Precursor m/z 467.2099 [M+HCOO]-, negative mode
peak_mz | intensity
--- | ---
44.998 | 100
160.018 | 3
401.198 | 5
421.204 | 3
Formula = C24H27FN4O2
Precursor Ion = C25H28FN4O4-
Fragments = 421.204 C24H26FN4O2-, 401.198 C24H25N4O2-
Smiles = O=C(CN1CCC(F)(CO)C1)NCc1cn(Cc2ccccc2)nc1-c1ccccc1
Instrument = Orbitrap ID-X
Collision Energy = NCE 20%
